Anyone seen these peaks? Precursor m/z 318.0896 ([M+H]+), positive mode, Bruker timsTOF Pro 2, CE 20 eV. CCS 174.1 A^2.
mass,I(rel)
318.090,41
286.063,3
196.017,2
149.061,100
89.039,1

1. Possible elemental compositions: C10H22Cl2N3O2P (-1.1 ppm), C17H16ClNO3 (+1.4 ppm), C11H18ClF2NO5 (-5.8 ppm), C9H13FN7O3P (+6.8 ppm), C14H15F3NO2P (+9.7 ppm); 63 CHNOPSFCl formulas within 10 ppm
2. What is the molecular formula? C17H16ClNO3
3. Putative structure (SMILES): COCc1ccc(C(=O)N2CCOc3c(Cl)cccc32)cc1
